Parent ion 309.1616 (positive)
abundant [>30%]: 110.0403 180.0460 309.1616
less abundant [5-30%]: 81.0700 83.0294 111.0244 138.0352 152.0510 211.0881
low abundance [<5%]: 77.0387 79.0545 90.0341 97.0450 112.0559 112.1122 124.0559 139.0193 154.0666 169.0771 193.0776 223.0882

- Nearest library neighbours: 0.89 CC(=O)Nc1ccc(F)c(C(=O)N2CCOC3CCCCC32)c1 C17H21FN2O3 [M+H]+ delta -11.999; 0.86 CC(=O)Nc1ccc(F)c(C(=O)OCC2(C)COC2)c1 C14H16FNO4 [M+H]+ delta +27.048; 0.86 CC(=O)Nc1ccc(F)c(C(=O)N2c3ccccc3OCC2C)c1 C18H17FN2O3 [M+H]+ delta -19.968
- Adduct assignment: [M+H]+
- Candidate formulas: C11H25ClN6S (-2.2 ppm), C16H21FN2O3 (+2.3 ppm), C16H24N2O2S (-5.0 ppm), C11H22ClFN6O (+5.1 ppm); 26 CHNOPSFCl formulas within 10 ppm
- Elemental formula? C16H21FN2O3
- Assign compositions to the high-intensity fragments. 211.0881 C10H12FN2O2+, 180.0460 C9H7FNO2+, 110.0403 C6H5FN+
- Functional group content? amide, benzene ring, aryl fluoride
- Structure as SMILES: CC(=O)Nc1ccc(F)c(C(=O)N(C)CC2CCCCO2)c1
- Instrument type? Bruker timsTOF Pro 2
- Which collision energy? stepped 20/40/60 eV
- Collision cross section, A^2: 172.1
